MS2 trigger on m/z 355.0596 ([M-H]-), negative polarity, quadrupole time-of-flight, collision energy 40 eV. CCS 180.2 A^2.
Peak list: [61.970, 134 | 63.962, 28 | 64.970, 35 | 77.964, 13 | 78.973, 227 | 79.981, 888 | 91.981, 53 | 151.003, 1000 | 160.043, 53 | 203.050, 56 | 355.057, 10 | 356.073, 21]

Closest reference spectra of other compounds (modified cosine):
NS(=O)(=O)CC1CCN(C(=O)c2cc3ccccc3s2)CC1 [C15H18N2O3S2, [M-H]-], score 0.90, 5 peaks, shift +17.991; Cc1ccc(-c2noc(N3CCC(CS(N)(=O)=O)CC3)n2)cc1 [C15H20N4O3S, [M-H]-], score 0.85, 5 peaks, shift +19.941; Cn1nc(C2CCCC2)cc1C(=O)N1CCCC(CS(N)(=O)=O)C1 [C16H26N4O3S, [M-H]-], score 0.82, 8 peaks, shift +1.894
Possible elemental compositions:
C15H17FN2O3S2 (+1.2 ppm), C12H10F2N6O5 (-3.4 ppm), C11H16F3N4O2PS (-4.2 ppm), C13H9ClN10O (+5.5 ppm); 147 CHNOPSFCl formulas within 10 ppm
What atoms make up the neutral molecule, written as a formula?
C15H17FN2O3S2
Fragmentation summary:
151.003 C8H4FS-, 79.981 H2NO2S-, 78.973 HNO2S-
Annotated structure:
NS(=O)(=O)CC1CCCN(C(=O)c2cc3c(F)cccc3s2)C1
